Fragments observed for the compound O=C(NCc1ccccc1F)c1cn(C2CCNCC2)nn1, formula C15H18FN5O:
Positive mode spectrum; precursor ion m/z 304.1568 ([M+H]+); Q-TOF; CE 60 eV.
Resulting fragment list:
109.045 100 <C7H6F+>
84.081 53 <C5H10N+>
82.066 20 <C5H8N+>
101.039 11
83.029 8
80.050 5
94.066 5
122.061 4
121.046 4
116.050 3
89.039 3 <C7H5+>
148.056 2
CCS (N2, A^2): 184.7
